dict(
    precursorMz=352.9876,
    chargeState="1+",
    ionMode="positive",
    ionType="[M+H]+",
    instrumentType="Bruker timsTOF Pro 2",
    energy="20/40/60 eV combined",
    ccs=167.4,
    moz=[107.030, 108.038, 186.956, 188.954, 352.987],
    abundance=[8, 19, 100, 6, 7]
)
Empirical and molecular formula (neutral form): C13H10BrFN4S
Report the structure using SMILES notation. Cn1ncc2c(SCc3ccc(F)c(Br)c3)ncnc21
